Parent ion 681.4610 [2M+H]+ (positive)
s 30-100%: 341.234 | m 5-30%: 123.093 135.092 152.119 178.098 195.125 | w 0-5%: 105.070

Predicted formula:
C20H28N4O
Annotated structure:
Cc1ccc(C(C)(C)CNC(=O)N2CCC(c3cnn(C)c3)C2)cc1
Instrument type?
Bruker timsTOF Pro 2
Which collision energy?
stepped 20/40/60 eV
Collision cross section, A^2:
271.2
